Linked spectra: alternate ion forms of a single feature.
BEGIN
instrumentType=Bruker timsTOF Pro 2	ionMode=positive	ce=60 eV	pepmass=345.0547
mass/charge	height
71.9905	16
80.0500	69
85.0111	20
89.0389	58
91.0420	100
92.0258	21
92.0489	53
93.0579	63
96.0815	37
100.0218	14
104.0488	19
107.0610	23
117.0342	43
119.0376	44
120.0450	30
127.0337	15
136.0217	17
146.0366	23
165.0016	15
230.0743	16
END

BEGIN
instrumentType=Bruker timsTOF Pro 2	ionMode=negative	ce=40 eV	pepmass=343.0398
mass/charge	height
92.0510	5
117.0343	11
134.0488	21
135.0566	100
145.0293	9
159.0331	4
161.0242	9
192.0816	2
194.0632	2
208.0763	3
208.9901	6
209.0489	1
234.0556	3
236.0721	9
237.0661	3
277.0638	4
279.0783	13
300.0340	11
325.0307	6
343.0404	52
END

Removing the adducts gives 344.0474 from 345.0547 as [M+H]+, 344.0471 from 343.0398 as [M-H]-.
FORMULA: C16H12N2O5S
FRAGMENTS: from the [M-H]- precursor, 300.0340 C15H10NO4S-, 145.0293 C9H5O2-, 135.0566 C7H7N2O-, 134.0488 C7H6N2O-, 117.0343 C8H5O-
SMILES: NC(=O)c1cccc(NS(=O)(=O)c2ccc3oc(=O)ccc3c2)c1
